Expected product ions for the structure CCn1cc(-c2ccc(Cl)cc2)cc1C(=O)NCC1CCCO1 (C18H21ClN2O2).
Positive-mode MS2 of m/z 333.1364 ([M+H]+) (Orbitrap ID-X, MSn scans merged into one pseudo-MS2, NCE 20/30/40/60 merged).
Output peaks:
MZ         Intensity  annotation
232.0524   100        C13H11ClNO+
149.0152   26
169.0886   16         C12H11N+
176.0262   12         C10H7ClN+
168.0807   10         C12H10N+
204.0576   9          C12H11ClN+
141.0572   7          C10H7N+
142.0777   7
141.0698   7
333.1364   6          C18H22ClN2O2+
140.0494   6          C10H6N+
167.0729   6          C12H9N+
204.0213   4          C11H7ClNO+
154.0650   4          C11H8N+
128.0619   4
182.0601   3          C12H8NO+
